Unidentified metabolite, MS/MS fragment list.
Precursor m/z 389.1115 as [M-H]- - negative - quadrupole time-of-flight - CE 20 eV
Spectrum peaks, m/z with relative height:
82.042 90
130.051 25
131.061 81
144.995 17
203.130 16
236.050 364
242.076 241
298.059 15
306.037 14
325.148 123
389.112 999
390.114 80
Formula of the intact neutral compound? C18H22N4O2S2
Enter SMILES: Cc1nnc(S(=O)(=O)Cc2csc(C(C)(C)C)n2)n1Cc1ccccc1
